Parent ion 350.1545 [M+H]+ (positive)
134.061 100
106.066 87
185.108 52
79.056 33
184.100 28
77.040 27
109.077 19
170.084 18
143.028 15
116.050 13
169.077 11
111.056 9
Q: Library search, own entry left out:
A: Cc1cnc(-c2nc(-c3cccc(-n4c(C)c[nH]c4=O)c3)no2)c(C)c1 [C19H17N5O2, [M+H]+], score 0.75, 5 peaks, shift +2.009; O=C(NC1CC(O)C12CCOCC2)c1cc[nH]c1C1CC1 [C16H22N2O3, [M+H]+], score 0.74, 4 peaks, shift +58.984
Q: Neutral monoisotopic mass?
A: 349.1460
Q: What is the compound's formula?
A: C17H23N3O3S
Q: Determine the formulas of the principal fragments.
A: 143.028 C5H7N2OS+, 134.061 C8H8NO+, 116.050 C8H6N+, 109.077 C6H9N2+, 106.066 C7H8N+, 79.056 C6H7+, 77.040 C6H5+
Q: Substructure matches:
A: amide, sulfone, benzene ring, imidazole
Q: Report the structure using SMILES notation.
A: Cc1nc(S(=O)(=O)Cc2cccc(C(N)=O)c2)n(CC(C)C)c1C
Q: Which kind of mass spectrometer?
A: Bruker timsTOF Pro 2
Q: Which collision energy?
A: 60 eV
Q: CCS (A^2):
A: 173.7
